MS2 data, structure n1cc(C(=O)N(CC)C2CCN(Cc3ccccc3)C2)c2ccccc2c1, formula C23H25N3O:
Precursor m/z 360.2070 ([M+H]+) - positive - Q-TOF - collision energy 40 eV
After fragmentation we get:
91.0548	52
128.0500	49
156.0448	100
201.1030	3
360.2075	7
Ion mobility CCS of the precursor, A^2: 187.5
